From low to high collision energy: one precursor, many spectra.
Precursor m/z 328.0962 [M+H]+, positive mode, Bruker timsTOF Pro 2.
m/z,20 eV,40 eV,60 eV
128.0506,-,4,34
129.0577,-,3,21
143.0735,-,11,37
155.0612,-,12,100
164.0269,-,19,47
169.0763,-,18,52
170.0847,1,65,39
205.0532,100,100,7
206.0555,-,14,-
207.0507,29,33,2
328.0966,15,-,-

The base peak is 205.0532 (C11H10ClN2+) when the collision energy is low and 155.0612 (C10H7N2+) when it is high.
Fragments: 205.0532 C11H10ClN2+, 170.0847 C11H10N2+, 169.0763 C11H9N2+, 155.0612 C10H7N2+
Formula: C16H14ClN5O
Smiles: Cn1ccc(C(NC(=O)c2ccnnc2)c2ccc(Cl)cc2)n1
